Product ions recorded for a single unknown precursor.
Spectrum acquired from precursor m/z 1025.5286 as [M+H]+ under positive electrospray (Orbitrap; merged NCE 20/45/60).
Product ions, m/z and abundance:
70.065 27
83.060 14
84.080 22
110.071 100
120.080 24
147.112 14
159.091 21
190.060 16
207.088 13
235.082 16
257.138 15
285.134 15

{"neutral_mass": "1024.5243", "fragments": "159.091 C10H11N2+; 120.080 C8H10N+; 110.071 C5H8N3+; 83.060 C4H7N2+", "diagnostic_ions": "159.091 = tryptophan immonium, 120.080 = phenylalanine immonium, 110.071 = histidine immonium", "formula": "C50H68N14O10", "class": "Organic acids and derivatives > Carboxylic acids and derivatives > Amino acids, peptides, and analogues", "groups": "carboxylic acid, amide, lactam, guanidine, benzene ring, indole, imidazole", "name": "Bremelanotide", "smiles": "CCCCC(NC(C)=O)C(=O)NC1CC(=O)NCCCCC(C(=O)O)NC(=O)C(Cc2c[nH]c3ccccc23)NC(=O)C(CCCN=C(N)N)NC(=O)C(Cc2ccccc2)NC(=O)C(Cc2cnc[nH]2)NC1=O"}
